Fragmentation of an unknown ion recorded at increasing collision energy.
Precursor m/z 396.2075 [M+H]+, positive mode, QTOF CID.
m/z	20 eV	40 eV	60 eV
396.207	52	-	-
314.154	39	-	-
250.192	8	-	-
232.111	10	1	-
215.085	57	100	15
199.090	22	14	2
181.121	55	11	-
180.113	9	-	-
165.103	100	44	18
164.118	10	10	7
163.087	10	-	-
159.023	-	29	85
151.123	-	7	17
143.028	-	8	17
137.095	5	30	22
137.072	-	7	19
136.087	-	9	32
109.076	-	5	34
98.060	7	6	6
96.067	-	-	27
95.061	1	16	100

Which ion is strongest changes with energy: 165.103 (C9H13N2O+) at the low end, 95.061 (C5H7N2+) at the high end.
1. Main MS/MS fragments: 314.154 C14H24N3O3S+, 199.090 C9H15N2OS+, 165.103 C9H13N2O+, 164.118 C9H14N3+, 151.123 C9H15N2+, 143.028 C5H7N2OS+, 137.072 C7H9N2O+, 136.087 C7H10N3+
2. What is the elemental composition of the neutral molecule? C18H29N5O3S
3. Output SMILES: Cc1nn(CC(C)C)c(C)c1S(=O)(=O)NC1CCCOC1c1cnn(C)c1
